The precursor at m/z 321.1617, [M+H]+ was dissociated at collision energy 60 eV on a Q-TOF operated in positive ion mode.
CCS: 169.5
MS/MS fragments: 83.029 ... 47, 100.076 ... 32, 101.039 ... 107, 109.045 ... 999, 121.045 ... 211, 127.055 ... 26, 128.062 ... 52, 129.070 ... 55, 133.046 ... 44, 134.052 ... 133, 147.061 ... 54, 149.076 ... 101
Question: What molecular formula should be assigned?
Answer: C17H21FN2O3
Question: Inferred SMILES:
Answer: O=C(N)C1(O)CCCN(C(=O)C2(c3cccc(F)c3)CCC2)C1
